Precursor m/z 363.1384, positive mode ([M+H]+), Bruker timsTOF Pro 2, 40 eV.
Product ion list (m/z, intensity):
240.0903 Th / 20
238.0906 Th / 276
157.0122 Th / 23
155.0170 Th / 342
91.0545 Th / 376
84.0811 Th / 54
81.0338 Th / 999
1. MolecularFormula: C18H22N2O4S
2. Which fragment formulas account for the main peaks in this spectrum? 155.0170 C7H7O2S+, 91.0545 C7H7+, 81.0338 C5H5O+
3. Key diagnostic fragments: 84.0811 = tetrahydropyridinium (piperidine type)
4. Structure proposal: Cc1ccc(S(=O)(=O)N2CCCCC2C(=O)NCc2ccco2)cc1
